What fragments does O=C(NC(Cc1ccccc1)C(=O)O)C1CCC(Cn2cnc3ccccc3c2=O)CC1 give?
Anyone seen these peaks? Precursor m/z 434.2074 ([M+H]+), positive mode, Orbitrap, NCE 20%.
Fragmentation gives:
Dominant [>30%] | 434.2083,269.1281,241.1332,166.0860
Intermediate [5-30%] | 388.2025,288.1583,147.0549,120.0804
